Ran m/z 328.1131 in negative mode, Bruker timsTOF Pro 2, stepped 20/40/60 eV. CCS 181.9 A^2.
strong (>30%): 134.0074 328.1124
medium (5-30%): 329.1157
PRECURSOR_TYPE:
[M-H]-
Predicted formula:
C17H19N3O2S
Exercise: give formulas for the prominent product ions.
134.0074 C7H4NS-
Which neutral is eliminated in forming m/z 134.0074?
C10H14N2O2
What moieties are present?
amide, benzene ring, pyrrolidine, thiazole
What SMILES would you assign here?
O=C(NCc1nc2ccccc2s1)C1CCCN1C(=O)C1CC1
